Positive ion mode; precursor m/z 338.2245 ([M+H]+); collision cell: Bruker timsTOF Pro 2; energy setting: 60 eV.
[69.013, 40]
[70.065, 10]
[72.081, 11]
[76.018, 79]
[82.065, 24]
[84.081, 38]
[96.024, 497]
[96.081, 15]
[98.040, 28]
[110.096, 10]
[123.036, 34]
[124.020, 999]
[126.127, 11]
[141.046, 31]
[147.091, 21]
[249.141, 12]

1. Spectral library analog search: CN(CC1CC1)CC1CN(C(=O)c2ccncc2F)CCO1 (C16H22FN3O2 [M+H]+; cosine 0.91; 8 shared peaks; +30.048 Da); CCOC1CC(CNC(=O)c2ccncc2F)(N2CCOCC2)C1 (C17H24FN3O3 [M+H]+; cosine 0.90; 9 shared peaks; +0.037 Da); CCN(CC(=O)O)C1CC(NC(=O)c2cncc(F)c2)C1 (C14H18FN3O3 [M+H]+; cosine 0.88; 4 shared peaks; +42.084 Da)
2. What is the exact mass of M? 337.2166
3. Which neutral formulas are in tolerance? C18H28FN3O2 (+2.0 ppm), C13H29ClFN7 (+4.5 ppm), C18H31N3OS (-4.6 ppm), C13H31N5O3S (+7.3 ppm), C15H32FN3O2S (-8.0 ppm); 19 CHNOPSFCl formulas within 10 ppm
4. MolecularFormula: C18H28FN3O2
5. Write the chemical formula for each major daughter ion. 124.020 C6H3FNO+, 96.024 C5H3FN+, 76.018 C5H2N+
6. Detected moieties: amide, alcohol, tertiary amine, pyridine, piperazine, aryl fluoride
7. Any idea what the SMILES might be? CCC1CN(C(=O)c2ccncc2F)C(CC)CN1CC(C)(C)O
